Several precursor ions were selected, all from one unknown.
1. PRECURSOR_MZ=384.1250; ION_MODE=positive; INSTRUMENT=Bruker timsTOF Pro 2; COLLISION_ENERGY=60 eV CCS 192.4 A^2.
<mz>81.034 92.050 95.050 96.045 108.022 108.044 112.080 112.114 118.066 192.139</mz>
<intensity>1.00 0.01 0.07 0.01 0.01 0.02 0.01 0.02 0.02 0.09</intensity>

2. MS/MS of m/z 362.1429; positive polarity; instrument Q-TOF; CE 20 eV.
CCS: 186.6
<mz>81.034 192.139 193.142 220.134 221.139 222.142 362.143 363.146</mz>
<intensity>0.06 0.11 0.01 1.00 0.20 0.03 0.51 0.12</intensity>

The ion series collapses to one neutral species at 361.1358 from 384.1250 as [M+Na]+, 361.1356 from 362.1429 as [M+H]+.
FORMULA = C19H23NO4S
FRAGMENTS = from the [M+H]+ precursor, 220.134 C13H18NO2+; 192.139 C12H18NO+; 81.034 C5H5O+
SMILES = C1CCCCN(C(=O)c2ccc(CS(=O)(=O)c3ccccc3)o2)CC1
